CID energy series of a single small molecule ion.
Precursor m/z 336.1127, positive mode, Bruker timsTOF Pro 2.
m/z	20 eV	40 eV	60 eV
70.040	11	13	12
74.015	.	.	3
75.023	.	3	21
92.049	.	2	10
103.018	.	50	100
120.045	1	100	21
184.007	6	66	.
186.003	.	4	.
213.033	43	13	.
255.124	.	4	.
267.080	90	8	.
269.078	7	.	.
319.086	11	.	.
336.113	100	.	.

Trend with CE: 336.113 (C14H18N5O3S+) dominant early, 103.018 (C7H3O+) dominant late.
{"adduct": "[M+H]+", "fragments": "319.086 C14H15N4O3S+; 267.080 C12H15N2O3S+; 213.033 C8H9N2O3S+; 184.007 C7H6NO3S+; 120.045 C7H6NO+; 103.018 C7H3O+; 75.023 C6H3+; 70.040 C2H4N3+", "formula": "C14H17N5O3S", "smiles": "NC(=O)c1ccc(S(=O)(=O)N2CCC(n3cncn3)CC2)cc1", "name": "4-{[4-(1H-1,2,4-triazol-1-yl)piperidin-1-yl]sulfonyl}benzamide"}
